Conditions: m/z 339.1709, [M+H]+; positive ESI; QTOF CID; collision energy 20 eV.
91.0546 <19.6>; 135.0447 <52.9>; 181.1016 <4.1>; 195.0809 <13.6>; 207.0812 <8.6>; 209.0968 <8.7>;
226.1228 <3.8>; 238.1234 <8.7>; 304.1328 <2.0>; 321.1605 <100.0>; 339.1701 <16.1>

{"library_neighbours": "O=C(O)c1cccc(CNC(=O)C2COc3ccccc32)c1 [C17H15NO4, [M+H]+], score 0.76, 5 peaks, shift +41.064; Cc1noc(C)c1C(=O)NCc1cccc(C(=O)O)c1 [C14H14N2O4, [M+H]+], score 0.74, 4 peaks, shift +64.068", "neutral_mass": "338.1630", "formula": "C20H22N2O3", "fragments": "321.1605 C20H21N2O2+; 135.0447 C8H7O2+; 91.0546 C7H7+", "diagnostic_ions": "91.0546 = benzyl/tropylium", "rdbe": "11", "smiles": "O=C(NCC1CC(=O)N(Cc2ccccc2)C1)c1cccc(CO)c1"}
